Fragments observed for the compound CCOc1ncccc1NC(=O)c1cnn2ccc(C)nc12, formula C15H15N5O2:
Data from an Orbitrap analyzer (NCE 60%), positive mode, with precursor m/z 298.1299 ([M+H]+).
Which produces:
short [≤ 5 %]: [53.0385, 123.0551 [C6H7N2O+], 252.0877 [C13H10N5O+]]
medium [5–30 %]: [78.0337 [C5H4N+], 105.0446 [C6H5N2+], 122.0711, 132.0555 [C7H6N3+], 150.0660, 159.0663 [C8H7N4+], 197.0820]
tall [> 30 %]: [160.0503 [C8H6N3O+], 178.0610]
